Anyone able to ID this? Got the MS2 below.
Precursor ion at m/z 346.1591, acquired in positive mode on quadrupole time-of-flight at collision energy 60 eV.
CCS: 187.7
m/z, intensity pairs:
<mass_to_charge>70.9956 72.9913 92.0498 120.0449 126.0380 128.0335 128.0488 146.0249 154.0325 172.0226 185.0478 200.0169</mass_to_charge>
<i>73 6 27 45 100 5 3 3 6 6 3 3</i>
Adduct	[M+H]+
Neutral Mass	345.1511
Fragments	126.0380 C6H8NS+, 120.0449 C7H6NO+, 92.0498 C6H6N+
Formula	C18H23N3O2S
Rdbe	9
Groups	amide; benzene ring; thiazole
Smiles	CCc1nc(CC(=O)Nc2ccccc2C(=O)NC(C)CC)cs1
